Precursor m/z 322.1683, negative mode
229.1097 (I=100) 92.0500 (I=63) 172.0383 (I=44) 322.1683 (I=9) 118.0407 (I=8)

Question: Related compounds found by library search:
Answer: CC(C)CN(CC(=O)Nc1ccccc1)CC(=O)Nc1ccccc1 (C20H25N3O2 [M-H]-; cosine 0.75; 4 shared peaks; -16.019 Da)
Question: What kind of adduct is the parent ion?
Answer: [M-H]-
Question: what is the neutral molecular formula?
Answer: C18H21N5O
Question: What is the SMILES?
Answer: C(C)(C)CC(NC(=O)Nc1ccccc1)c1nnc2ccccn12
Question: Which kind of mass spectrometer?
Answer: Orbitrap ID-X
Question: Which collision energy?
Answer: NCE 15/20/60 merged
